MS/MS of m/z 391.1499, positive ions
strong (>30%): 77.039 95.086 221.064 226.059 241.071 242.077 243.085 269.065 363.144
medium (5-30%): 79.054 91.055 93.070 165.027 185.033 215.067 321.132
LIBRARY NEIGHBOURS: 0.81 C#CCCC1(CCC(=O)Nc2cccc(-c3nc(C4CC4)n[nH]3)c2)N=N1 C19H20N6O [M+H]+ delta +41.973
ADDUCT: [M+H]+
CANDIDATE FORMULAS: C15H18F4N6O2 (-0.3 ppm), C17H22ClF3N4O (-2.1 ppm), C18H17F3N6O (+2.6 ppm); 134 CHNOPSFCl formulas within 10 ppm
FORMULA: C18H17F3N6O
SMILES: C#CCCC1(CCC(=O)Nc2cc(-c3n[nH]c(C)n3)cc(C(F)(F)F)c2)N=N1
INSTRUMENT: Bruker timsTOF Pro 2
COLLISION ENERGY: 20/40/60 eV combined
CCS: 193.5
